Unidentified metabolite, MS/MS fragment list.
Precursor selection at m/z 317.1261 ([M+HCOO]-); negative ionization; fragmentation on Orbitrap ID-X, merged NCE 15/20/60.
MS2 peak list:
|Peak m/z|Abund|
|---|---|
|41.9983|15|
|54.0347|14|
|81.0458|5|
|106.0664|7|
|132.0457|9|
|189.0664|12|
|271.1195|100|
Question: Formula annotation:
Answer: C14H16N4O2
Question: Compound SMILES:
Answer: CNC(=O)c1ccc(C)c(NC(=O)c2ccnn2C)c1
